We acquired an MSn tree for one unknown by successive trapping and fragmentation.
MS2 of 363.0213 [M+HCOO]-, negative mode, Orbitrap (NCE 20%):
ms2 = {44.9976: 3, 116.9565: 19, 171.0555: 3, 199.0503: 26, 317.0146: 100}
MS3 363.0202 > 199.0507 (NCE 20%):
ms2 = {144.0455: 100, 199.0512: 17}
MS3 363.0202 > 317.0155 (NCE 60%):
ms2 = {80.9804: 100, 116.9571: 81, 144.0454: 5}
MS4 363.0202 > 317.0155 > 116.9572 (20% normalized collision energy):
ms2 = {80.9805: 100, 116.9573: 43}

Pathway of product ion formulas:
C16H12ClN2O4S- -(C5H5ClO2S)-> C11H7N2O2-
C16H12ClN2O4S- -(CH2O2)-> C15H10ClN2O2S- -(C11H8N2O2)-> C4H2ClS-
State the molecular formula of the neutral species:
C15H11ClN2O2S
Enter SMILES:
O=C(NCc1cncc(-c2ccoc2)c1)c1ccc(Cl)s1
